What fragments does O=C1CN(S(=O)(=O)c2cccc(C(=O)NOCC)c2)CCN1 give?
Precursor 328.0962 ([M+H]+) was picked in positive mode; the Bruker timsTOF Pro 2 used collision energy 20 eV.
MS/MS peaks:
dominant (> 30 %): m/z 267.0445 [C11H11N2O4S+]
intermediate (5–30 %): m/z 328.0964 [C13H18N3O5S+], 300.1017 [C12H18N3O4S+], 269.0427, 168.9958 [C7H5O3S+]
minor (≤ 5 %): m/z 254.0608 [C10H12N3O3S+], 285.0548 [C11H13N2O5S+], 239.0490 [C10H11N2O3S+]
